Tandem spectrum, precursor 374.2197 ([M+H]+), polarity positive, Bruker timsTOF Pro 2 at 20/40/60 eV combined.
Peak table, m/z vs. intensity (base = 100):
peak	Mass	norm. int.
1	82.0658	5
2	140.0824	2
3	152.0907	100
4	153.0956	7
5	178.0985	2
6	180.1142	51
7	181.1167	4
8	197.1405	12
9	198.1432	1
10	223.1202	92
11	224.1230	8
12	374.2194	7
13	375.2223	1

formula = C19H27N5O3
groups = urea; benzene ring
smiles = Cc1cccc(OCCNC(=O)NCCCn2nc3n(c2=O)CCCC3)c1
name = 1-[2-(3-methylphenoxy)ethyl]-3-(3-{3-oxo-2H,3H,5H,6H,7H,8H-[1,2,4]triazolo[4,3-a]pyridin-2-yl}propyl)urea
